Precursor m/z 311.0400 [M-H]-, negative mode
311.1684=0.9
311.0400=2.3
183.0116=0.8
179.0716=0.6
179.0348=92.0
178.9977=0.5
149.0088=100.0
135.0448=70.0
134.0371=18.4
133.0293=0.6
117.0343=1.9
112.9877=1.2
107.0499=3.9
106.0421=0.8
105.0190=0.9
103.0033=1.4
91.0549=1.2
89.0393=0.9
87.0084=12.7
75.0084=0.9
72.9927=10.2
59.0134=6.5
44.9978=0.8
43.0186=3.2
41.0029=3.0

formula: C13H12O9
rdbe: 8
name: caftaric acid
smiles: Oc1ccc(C=CC(=O)OC(C(=O)O)C(O)C(=O)O)cc1O
instrument: Orbitrap ID-X
collision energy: stepped or merged NCE 15/20/60
